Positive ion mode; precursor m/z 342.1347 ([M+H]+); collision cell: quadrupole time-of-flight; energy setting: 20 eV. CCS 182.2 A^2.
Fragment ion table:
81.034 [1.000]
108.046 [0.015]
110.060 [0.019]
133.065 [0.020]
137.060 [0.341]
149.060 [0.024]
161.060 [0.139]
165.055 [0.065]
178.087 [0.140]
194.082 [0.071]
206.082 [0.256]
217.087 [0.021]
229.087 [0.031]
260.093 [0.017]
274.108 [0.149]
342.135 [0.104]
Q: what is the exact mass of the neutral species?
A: 341.1263
Q: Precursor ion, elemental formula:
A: C19H20NO5+
Q: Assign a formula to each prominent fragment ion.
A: 274.108 C15H16NO4+; 206.082 C11H12NO3+; 194.082 C10H12NO3+; 178.087 C10H12NO2+; 165.055 C9H9O3+; 161.060 C10H9O2+; 137.060 C8H9O2+; 81.034 C5H5O+
Q: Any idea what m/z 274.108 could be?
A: C15H16NO4+
Q: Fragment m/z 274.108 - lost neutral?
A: C4H4O
Q: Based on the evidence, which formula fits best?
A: C19H19NO5
Q: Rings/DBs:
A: 11
Q: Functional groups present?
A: amide, methoxy, benzene ring, furan
Q: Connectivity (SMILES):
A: c1(OC)ccc(OCC(=O)N(Cc2ccco2)Cc2ccco2)cc1
